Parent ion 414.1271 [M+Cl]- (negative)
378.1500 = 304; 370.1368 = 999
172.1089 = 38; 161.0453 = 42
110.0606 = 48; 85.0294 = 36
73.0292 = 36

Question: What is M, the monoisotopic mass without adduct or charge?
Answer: 379.1591
Question: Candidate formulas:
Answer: C23H22FNO3 (-1.8 ppm), C16H22FN7OS (-3.6 ppm), C14H25N3O9 (-3.6 ppm), C13H23ClF5N5 (+3.9 ppm), C21H21F4NO (+4.7 ppm); 41 CHNOPSFCl formulas within 5 ppm
Question: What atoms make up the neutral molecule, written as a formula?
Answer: C14H25N3O9
Question: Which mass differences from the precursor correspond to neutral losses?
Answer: ClH (hydrogen chloride) to 378.1500
Question: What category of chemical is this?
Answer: Carbohydrates and carbohydrate conjugates
Question: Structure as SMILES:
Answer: CC1OC(OC2C(O)C(O)C(O)C(O)C2O)C(N)CC1N=C(N)C(=O)O
Question: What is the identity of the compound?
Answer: Kasuminl
Question: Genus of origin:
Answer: Streptomyces
Question: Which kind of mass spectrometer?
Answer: Orbitrap ID-X
Question: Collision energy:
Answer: merged NCE 15/20/60
